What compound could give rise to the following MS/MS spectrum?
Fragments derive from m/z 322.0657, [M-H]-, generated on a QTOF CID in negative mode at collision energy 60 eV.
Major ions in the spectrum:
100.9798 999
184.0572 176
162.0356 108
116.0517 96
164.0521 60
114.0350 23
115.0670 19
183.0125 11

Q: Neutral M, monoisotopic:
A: 323.0724
Q: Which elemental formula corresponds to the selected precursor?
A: C16H14ClFNO3-
Q: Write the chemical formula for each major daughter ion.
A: 184.0572 C12H7FN-; 164.0521 C9H7FNO-; 162.0356 C9H5FNO-; 100.9798 C4H2ClO-
Q: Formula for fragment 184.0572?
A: C12H7FN-
Q: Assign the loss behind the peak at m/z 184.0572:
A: C4H7ClO3
Q: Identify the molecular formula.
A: C16H15ClFNO3
Q: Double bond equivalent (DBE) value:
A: 9
Q: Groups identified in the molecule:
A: amide; benzene ring; furan; aryl fluoride; aryl chloride
Q: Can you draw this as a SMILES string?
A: o1ccc(C(=O)NC2(c3cccc(F)c3)CCOCC2)c1Cl
